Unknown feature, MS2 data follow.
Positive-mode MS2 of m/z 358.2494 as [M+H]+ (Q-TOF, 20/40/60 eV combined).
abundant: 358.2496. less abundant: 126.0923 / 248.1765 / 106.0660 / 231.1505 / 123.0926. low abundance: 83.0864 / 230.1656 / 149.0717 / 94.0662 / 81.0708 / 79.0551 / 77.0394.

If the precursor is [M+H]+, then M = 358.2494 - 1.0073 = 357.2421 Da.
Candidates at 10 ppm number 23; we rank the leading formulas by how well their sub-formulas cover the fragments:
C21H31N3O2 +1.4 ppm, 100%
C14H28FN9O +5.7 ppm, 81%
C17H27N9 +8.9 ppm, 76%
C18H32FN3O3 -1.8 ppm, 59%
Scoring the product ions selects C21H31N3O2 (mass error +1.4 ppm, RDBE 8).
Main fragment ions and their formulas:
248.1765 C14H22N3O+, loss of C7H10O
231.1505 C14H19N2O+, loss of C7H13NO
126.0923 C7H12NO+, loss of C14H20N2O
123.0926 C7H11N2+, loss of C14H21NO2
106.0660 C7H8N+, loss of C14H24N2O2
Pieces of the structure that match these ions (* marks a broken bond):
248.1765 *NC1CCC(C(=O)NCc2ccncc2C)CC1
231.1505 *C1CCC(C(=O)NCc2ccncc2C)CC1
126.0923 *NC(=O)CC1CCCC1
123.0926 *NCc1ccncc1C
Formula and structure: C21H31N3O2; Cc1cnccc1CNC(=O)C1CCC(NC(=O)CC2CCCC2)CC1
Closely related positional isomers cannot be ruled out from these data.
